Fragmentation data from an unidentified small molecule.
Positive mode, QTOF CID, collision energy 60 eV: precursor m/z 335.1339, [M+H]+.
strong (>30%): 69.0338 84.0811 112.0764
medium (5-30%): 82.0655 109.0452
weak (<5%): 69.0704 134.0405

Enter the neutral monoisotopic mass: 334.1264
Identify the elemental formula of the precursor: C16H20FN4OS+
For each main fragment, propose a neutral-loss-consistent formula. 112.0764 C6H10NO+; 84.0811 C5H10N+; 69.0338 C4H5O+
Peak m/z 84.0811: C5H10N+
m/z 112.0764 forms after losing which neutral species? C10H10FN3S
Are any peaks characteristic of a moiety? 109.0452 = fluorobenzyl
Elemental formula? C16H19FN4OS
How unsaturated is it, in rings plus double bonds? 9
What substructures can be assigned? lactam, aniline nitrogen, benzene ring, aryl fluoride
Q: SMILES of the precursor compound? CN(CCN1CCCC1=O)c1nnc(Cc2ccc(F)cc2)s1
